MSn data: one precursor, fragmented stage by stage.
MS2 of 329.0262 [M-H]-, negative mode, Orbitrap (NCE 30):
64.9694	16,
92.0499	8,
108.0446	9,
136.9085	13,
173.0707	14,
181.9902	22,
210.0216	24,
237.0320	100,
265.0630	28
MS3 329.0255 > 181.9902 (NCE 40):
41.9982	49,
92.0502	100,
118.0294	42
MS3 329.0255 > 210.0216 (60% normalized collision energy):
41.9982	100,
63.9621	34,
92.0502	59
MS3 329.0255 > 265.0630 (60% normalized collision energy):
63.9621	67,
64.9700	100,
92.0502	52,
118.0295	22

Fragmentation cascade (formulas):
C12H13N2O5S2- -(C3H5NO2S)-> C9H8NO3S-
- Molecular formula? C12H14N2O5S2
- Canonical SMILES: O=C1CCS(=O)(=O)N1c1ccc(S(=O)(=O)NC2CC2)cc1
